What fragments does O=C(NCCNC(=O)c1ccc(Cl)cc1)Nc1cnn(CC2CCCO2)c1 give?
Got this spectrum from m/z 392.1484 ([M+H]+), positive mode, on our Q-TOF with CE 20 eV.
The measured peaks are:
TALL (above 30% of base peak): 168.1138
MEDIUM (5-30%): 138.9951 / 182.0373 / 194.0932 / 199.0640 / 225.0428 / 392.1488
